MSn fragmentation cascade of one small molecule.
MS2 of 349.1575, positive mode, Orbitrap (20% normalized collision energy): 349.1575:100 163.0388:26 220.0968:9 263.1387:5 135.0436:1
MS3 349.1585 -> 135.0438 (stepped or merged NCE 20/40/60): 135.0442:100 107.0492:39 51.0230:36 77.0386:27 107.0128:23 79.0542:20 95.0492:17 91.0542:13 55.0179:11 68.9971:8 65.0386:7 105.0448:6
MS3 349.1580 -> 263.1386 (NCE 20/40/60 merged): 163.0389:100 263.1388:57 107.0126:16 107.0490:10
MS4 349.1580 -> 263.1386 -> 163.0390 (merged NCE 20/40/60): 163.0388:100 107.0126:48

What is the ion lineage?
C18H25N2O3S+ -(C10H18N2OS)-> C8H7O2+
C18H25N2O3S+ -(C4H6S)-> C14H19N2O3+ -(C5H12N2)-> C9H7O3+
{"adduct": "[M+H]+", "formula": "C18H24N2O3S", "smiles": "C1CN(C(=O)c2cccc3c2OCCO3)CCCN1C1CCSC1"}
